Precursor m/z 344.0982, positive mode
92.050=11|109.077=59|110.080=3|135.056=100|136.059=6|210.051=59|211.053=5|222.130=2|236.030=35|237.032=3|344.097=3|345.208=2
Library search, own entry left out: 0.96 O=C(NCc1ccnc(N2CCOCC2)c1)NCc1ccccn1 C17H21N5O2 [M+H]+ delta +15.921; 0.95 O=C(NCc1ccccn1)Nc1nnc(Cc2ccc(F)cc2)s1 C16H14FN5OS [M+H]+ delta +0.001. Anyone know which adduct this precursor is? [M+H]+. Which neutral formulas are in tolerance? C16H14FN5OS (+1.8 ppm), C15H13N5O5 (-2.2 ppm), C15H16ClF2N3O2 (+3.0 ppm), C13H18N3O6P (-7.0 ppm), C11H17N7O2S2 (+7.0 ppm); 80 CHNOPSFCl formulas within 10 ppm. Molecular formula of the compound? C16H14FN5OS. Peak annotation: 236.030 C10H7FN3OS+; 210.051 C9H9FN3S+; 135.056 C7H7N2O+. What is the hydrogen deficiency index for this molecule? 12. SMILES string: Fc1cccc(Cc2nnc(NC(=O)NCc3ccccn3)s2)c1. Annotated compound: 3-{5-[(3-fluorophenyl)methyl]-1,3,4-thiadiazol-2-yl}-1-[(pyridin-2-yl)methyl]urea. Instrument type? Bruker timsTOF Pro 2. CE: 20 eV. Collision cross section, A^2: 182.9.
